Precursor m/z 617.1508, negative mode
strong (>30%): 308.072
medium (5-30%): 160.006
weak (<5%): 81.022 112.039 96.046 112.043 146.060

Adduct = [2M-H]-
Formula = C13H15N3O4S
Fragments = 160.006 C5H6NO3S-
Smiles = CNS(=O)(=O)c1ccc(C(=O)NC(C)c2ccccn2)o1
Name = 5-(methylsulfamoyl)-N-[1-(pyridin-2-yl)ethyl]furan-2-carboxamide
Instrument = Bruker timsTOF Pro 2
Collision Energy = 20/40/60 eV combined
Ccs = 223.5
